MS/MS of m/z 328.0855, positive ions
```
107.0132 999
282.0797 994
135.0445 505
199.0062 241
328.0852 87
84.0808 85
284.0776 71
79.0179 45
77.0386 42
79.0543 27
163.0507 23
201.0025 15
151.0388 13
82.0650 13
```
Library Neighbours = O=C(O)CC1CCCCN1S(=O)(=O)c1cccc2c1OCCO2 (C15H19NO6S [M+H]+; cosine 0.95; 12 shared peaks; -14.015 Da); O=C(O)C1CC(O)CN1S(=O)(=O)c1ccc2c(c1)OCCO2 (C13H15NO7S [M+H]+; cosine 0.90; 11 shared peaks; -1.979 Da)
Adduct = [M+H]+
Neutral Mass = 327.0777
Candidate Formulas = C12H11F2N5O4 (+1.0 ppm), C9H16Cl2FN7O (+1.5 ppm), C14H17NO6S (+1.7 ppm), C14H18Cl2F3N (+4.2 ppm); 73 CHNOPSFCl formulas within 10 ppm
Formula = C14H17NO6S
Fragments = 282.0797 C13H16NO4S+, 135.0445 C8H7O2+, 107.0132 C6H3O2+
Neutral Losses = CH2O2 (formic acid (or H2O + CO)) to 282.0797
Rdbe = 7
Smiles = CC1CCC(C(=O)O)N1S(=O)(=O)c1cccc2c1OCCO2
Instrument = Bruker timsTOF Pro 2
Collision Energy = stepped 20/40/60 eV
Ccs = 161.5
